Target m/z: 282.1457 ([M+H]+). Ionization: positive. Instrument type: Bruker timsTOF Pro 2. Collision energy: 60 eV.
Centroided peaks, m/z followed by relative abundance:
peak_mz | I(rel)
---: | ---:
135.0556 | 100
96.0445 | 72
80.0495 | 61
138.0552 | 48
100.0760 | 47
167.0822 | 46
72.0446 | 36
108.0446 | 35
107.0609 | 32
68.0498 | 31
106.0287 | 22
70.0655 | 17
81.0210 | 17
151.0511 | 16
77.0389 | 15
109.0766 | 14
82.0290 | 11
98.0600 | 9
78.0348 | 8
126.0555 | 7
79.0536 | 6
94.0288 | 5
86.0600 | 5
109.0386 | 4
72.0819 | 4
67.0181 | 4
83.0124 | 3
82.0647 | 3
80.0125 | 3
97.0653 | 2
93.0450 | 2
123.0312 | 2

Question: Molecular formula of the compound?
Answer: C13H19N3O4
Question: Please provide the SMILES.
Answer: C(=O)(OC)c1c(C)nn(CC(=O)N2CCOCC2)c1C
